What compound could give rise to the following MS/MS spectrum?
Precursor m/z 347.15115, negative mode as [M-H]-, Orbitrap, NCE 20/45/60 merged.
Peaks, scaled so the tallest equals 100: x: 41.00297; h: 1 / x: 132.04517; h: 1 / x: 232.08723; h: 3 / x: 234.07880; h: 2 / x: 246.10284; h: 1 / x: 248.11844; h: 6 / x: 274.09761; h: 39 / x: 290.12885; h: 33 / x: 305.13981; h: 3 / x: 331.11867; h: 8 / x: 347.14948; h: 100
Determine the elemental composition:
C20H20N4O2
Key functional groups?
amide, phenol, aniline nitrogen, benzene ring, pyridine
SMILES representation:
CCc1c(-c2ccc(C(=O)NC)nc2)cnc(N)c1-c1ccc(O)cc1
